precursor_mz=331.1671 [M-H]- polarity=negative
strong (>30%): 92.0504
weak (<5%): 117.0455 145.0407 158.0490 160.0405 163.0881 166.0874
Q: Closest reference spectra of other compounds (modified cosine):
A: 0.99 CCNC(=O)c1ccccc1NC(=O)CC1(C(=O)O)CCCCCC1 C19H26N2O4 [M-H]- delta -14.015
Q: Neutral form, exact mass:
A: 332.1736
Q: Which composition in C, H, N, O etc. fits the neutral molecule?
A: C18H24N2O4
Q: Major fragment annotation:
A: 166.0874 C9H12NO2-, 163.0881 C9H11N2O-, 92.0504 C6H6N-
Q: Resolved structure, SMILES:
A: CCNC(=O)c1ccccc1NC(=O)CC1(C(=O)O)CCCCC1
Q: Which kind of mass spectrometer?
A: Bruker timsTOF Pro 2
Q: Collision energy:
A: 60 eV
Q: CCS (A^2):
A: 253.0
